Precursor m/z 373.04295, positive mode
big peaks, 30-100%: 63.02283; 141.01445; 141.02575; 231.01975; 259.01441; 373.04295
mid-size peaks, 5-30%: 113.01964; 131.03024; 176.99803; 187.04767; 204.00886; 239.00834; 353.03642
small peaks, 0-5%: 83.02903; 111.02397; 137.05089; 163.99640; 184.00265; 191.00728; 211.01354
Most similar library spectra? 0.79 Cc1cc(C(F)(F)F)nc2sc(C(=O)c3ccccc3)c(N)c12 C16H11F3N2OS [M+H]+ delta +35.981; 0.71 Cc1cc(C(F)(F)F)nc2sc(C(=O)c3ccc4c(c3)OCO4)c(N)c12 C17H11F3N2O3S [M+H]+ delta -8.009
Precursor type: [M+H]+
Formula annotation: C16H9F5N2OS
What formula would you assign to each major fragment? 259.01441 C10H6F3N2OS+, 231.01975 C9H6F3N2S+, 141.01445 C7H3F2O+
Identify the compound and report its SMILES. Cc1cc(C(F)(F)F)nc2sc(C(=O)c3ccc(F)cc3F)c(N)c12
Best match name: [3-amino-4-methyl-6-(trifluoromethyl)thieno[2,3-b]pyridin-2-yl](2,4-difluorophenyl)methanone
Instrument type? Orbitrap ID-X, MSn scans merged into one pseudo-MS2
Collision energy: NCE 20/40/45/60 merged
